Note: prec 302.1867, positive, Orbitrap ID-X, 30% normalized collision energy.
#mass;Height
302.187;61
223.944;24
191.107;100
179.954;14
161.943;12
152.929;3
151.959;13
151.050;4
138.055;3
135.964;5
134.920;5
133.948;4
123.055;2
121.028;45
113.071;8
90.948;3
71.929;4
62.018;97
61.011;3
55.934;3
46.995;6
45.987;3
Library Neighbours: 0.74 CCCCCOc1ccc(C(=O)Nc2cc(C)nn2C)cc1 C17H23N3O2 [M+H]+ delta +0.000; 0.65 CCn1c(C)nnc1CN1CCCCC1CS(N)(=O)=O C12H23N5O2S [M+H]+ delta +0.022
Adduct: [M+H]+
Candidate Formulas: C17H23N3O2 (+1.3 ppm), C14H24FN3O3 (-2.5 ppm), C14H27ClF3N (+3.4 ppm); 10 CHNOPSFCl formulas within 5 ppm
Formula: C17H23N3O2
